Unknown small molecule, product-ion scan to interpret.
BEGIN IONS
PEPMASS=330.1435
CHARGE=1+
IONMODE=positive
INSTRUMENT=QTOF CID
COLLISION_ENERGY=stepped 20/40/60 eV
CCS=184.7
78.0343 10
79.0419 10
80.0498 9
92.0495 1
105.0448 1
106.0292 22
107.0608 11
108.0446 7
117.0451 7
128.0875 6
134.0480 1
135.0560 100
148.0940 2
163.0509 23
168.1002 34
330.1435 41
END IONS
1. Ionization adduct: [M+H]+
2. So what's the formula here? C15H18F3N3O2
3. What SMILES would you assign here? CC1(C)C(C(F)(F)F)CCN1C(=O)CNC(=O)c1cccnc1
